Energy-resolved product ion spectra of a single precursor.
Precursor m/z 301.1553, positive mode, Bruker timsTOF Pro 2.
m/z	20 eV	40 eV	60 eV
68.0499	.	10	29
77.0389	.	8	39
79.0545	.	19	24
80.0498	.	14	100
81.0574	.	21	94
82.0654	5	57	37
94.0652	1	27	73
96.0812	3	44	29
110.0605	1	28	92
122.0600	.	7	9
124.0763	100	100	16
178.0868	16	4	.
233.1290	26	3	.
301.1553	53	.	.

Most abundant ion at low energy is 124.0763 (C7H10NO+); at high energy it is 80.0498 (C5H6N+).
Selected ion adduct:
[M+H]+
Q: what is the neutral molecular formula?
C17H20N2O3
Report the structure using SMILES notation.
CC(C)c1cnc(COc2cccc(NC(=O)C3CC3)c2)o1
Name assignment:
N-(3-{[5-(propan-2-yl)-1,3-oxazol-2-yl]methoxy}phenyl)cyclopropanecarboxamide
